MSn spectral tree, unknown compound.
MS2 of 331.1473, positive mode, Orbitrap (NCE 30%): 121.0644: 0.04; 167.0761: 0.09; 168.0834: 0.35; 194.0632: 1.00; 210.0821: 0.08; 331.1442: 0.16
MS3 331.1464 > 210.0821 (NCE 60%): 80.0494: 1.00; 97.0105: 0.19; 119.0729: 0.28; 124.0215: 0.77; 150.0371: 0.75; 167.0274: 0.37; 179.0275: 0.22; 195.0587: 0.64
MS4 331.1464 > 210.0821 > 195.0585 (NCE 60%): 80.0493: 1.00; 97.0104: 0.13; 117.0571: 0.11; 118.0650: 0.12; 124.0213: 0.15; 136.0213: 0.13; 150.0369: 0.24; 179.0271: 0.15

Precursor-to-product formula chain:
C18H23N2O2S+ -(C8H9O)-> C10H14N2OS+ -(CH3)-> C9H11N2OS+
1. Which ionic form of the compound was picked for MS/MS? [M+H]+
2. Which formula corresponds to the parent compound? C18H22N2O2S
3. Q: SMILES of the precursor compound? CCN1CCCc2cc(C(=O)NCc3cccc(OC)c3)sc21
4. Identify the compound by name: 7-ETHYL-N-[(3-METHOXYPHENYL)METHYL]-4H,5H,6H,7H-THIENO[2,3-B]PYRIDINE-2-CARBOXAMIDE
